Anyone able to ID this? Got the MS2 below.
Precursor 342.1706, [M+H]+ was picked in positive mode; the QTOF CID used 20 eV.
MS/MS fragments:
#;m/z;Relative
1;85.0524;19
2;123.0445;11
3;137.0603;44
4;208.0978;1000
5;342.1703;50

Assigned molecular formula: C20H23NO4
Proposed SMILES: COc1ccc(OCC(=O)NCCOc2ccc3c(c2)CCC3)cc1
